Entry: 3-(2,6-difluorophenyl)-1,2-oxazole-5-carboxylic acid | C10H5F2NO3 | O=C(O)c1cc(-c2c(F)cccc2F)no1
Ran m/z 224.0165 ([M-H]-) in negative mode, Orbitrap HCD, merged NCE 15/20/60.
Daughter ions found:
**abundant (over 30%)** 41.0028 / 65.9980 [C3NO-] / 160.0200 [C9H3FNO-]
**less abundant (5 to 30%)** 93.0141 [C6H2F-] / 138.0157 / 224.0163 [C10H4F2NO3-]
**low abundance (up to 5%)** 41.9981 / 113.0205 [C6H3F2-] / 118.0094
